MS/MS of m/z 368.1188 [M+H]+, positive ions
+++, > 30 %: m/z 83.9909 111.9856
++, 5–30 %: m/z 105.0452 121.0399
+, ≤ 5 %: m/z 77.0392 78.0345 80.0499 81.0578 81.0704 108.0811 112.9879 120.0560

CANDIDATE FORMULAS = C8H24ClFN7O2PS (-1.9 ppm), C18H17N5O2S (+3.3 ppm), C10H22ClN9S2 (-3.5 ppm), C16H27Cl2NO2S (-6.6 ppm), C12H22N3O8P (-8.0 ppm); 108 CHNOPSFCl formulas within 10 ppm
FORMULA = C18H17N5O2S
FRAGMENTS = 111.9856 C4H2NOS+, 105.0452 C6H5N2+, 83.9909 C3H2NS+
SMILES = O=C(c1ccsn1)N1CC2CCCC2(c2nc(-c3cccnc3)no2)C1
INSTRUMENT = Bruker timsTOF Pro 2
COLLISION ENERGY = 60 eV
CCS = 183.9
